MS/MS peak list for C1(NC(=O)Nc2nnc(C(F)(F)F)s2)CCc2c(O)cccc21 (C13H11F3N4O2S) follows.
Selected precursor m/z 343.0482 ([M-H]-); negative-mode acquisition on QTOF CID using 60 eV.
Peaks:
167.9842 [57]  148.0764 [5]  131.0501 [35]  130.0424 [7]  126.9706 [8]  112.9674 [100]  109.0018 [60]  72.9869 [41]
CCS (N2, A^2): 177.2
